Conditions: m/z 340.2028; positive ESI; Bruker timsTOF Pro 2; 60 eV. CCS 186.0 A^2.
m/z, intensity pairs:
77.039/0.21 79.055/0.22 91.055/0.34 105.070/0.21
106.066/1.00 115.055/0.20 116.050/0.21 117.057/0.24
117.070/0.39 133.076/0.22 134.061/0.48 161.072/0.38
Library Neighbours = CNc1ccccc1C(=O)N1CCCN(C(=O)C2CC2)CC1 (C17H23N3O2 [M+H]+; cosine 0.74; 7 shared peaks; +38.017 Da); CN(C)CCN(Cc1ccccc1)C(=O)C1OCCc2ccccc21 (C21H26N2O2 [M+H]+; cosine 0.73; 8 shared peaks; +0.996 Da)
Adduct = [M+H]+
Formula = C20H25N3O2
Fragments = 134.061 C8H8NO+, 117.070 C9H9+, 106.066 C7H8N+
Diagnostic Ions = 91.055 = benzyl/tropylium; 77.039 = phenyl
Smiles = CC1C(c2ccccc2)CCN1C(=O)c1ncoc1C1CCNCC1
Name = 4-[4-(2-methyl-3-phenylpyrrolidine-1-carbonyl)-1,3-oxazol-5-yl]piperidine
